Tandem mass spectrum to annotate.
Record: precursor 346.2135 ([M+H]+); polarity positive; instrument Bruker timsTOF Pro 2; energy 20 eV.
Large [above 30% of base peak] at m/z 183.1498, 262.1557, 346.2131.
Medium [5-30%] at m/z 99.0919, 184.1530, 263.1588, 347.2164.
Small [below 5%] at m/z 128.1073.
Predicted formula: C19H27N3O3. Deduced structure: CCCCC(=O)N1CCN(CC(=O)N2CCOc3ccccc32)CC1. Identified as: 1-{4-[2-(3,4-dihydro-2H-1,4-benzoxazin-4-yl)-2-oxoethyl]piperazin-1-yl}pentan-1-one.
